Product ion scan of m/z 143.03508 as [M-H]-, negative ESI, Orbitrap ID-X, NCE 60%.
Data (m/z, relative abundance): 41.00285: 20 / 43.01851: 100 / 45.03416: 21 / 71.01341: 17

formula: C6H8O4
smiles: C(=O)(C=CC(=O)O)OCC
name: Monoethyl
reported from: Vaccinium macrocarpon
